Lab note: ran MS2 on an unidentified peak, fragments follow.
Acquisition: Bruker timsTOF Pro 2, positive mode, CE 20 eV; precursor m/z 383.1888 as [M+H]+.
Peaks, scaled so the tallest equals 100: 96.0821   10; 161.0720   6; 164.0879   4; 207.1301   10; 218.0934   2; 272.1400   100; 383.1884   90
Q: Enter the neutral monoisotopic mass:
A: 382.1805
Q: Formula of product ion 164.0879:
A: C10H11FN+
Q: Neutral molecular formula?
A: C21H23FN4O2
Q: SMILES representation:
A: c1cc(NC2CCN(CC(=O)N3CC(=O)Nc4ccccc43)CC2)ccc1F
Q: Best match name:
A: 4-(2-{4-[(4-fluorophenyl)amino]piperidin-1-yl}acetyl)-1,2,3,4-tetrahydroquinoxalin-2-one
